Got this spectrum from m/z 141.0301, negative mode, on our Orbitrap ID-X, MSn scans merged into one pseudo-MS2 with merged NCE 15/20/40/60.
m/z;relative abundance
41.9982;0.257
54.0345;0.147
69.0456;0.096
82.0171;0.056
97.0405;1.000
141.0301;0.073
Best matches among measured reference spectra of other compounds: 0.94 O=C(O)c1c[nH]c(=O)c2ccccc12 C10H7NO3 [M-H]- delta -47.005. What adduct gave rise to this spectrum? [M-H]-. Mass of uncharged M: 142.0378. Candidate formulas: C3H8F2N2S (-1.8 ppm), C5H6N2O3 (-3.3 ppm). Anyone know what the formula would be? C5H6N2O3. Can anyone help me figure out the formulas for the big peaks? 97.0405 C4H5N2O-, 82.0171 C3H2N2O-, 69.0456 C3H5N2-, 41.9982 CNO-. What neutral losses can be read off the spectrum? CO2 (carbon dioxide) to 97.0405. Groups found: carboxylic acid; imidazole. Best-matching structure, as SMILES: Cn1c(C(=O)O)c[nH]c1=O.
